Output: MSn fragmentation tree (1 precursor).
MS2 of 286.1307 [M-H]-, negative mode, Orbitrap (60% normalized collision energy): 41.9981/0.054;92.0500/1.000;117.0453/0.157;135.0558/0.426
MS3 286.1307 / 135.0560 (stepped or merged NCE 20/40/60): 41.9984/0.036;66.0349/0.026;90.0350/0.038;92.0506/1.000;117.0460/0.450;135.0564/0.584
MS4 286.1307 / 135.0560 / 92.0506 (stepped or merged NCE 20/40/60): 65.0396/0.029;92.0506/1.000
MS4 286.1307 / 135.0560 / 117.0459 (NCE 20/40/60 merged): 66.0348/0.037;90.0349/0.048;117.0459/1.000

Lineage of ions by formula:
C14H16N5O2-, minus C7H9N3O gives C7H7N2O-, minus CHNO gives C6H6N-
C14H16N5O2-, minus C7H9N3O gives C7H7N2O-, minus H2O gives C7H5N2-
1. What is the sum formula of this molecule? C14H17N5O2
2. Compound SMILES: Cc1cc(CNC(=O)Nc2ccc(C(N)=O)cc2)n(C)n1
